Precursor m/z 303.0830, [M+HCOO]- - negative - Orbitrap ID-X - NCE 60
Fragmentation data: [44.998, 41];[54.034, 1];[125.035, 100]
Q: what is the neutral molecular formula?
C10H14N2O6
Structural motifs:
alcohol, pyrimidine
SMILES:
C1(n2ccc(=O)n(C)c2=O)OC(CO)C(O)C1O
Exam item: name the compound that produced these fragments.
3-Methyluridine
